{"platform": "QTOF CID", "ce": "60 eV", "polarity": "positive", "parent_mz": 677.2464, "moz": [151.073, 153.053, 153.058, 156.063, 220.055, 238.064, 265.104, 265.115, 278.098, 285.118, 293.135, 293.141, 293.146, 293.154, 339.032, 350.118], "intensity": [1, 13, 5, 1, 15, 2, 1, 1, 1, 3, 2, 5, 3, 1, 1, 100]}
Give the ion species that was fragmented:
[2M+Na]+
Composition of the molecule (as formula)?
C16H19F2NO4
Structure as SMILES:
O=C(O)CCN(Cc1ccc(F)c(F)c1)C(=O)C1CCCOC1
What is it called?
3-{N-[(3,4-difluorophenyl)methyl]-1-(oxan-3-yl)formamido}propanoic acid
